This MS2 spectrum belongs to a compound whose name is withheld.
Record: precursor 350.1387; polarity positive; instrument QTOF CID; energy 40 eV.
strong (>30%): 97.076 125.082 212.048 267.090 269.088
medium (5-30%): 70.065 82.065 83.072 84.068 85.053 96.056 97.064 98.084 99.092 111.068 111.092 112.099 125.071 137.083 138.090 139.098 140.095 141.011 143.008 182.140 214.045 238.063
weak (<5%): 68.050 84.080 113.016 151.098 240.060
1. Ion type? [M+H]+
2. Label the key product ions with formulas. 267.090 C13H16ClN2O2+, 212.048 C10H11ClNO2+, 141.011 C7H6ClO+, 125.082 C5H9N4+, 99.092 C5H11N2+, 97.076 C5H9N2+, 96.056 C4H6N3+, 84.068 C4H8N2+
3. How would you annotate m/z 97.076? C5H9N2+
4. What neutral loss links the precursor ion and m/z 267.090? C3H5N3
5. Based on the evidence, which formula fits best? C16H20ClN5O2
6. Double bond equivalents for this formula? 9
7. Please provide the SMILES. Cc1nc(CN2CCN(C(=O)COc3ccc(Cl)cc3)CC2)n[nH]1
8. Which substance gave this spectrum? 2-(4-chlorophenoxy)-1-{4-[(5-methyl-1H-1,2,4-triazol-3-yl)methyl]piperazin-1-yl}ethan-1-one
